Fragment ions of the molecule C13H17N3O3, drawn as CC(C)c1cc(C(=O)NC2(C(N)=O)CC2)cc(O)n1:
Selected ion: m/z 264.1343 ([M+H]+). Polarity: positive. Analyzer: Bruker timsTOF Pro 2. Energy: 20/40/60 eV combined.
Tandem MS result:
{"mz_array": [77.039, 91.055, 104.050, 122.061, 136.076, 137.084, 164.071, 177.066, 191.082, 219.114, 247.108],
 "intensity_array": [7, 8, 5, 6, 7, 57, 14, 12, 5, 100, 51]}
